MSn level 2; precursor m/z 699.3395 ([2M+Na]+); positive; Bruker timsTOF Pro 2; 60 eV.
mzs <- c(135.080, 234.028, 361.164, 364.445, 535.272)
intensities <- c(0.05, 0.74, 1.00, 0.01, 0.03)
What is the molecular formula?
C19H22N4O2
Parent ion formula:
C38H44N8NaO4+
Q: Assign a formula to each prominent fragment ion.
361.164 C19H22N4NaO2+; 234.028 C11H5N3NaO2+; 135.080 C9H11O+
Best-matching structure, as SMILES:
[nH]1cc(C(=O)N2CCCC(CC)CC2)c2nc(=O)c3ccccc3n12
